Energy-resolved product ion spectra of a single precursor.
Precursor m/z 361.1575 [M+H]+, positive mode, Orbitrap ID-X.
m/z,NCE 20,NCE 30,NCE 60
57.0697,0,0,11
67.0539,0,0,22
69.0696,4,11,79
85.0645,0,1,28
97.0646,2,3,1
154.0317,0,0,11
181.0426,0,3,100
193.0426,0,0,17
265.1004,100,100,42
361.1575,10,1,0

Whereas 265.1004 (C13H17N2O2S+) is the most intense fragment under gentle conditions, 181.0426 (C8H9N2OS+) prevails under harsh ones.
1. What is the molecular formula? C19H24N2O3S
2. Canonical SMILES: COc1ccc2sc(N(CC3CCCO3)C(=O)C3CCCC3)nc2c1
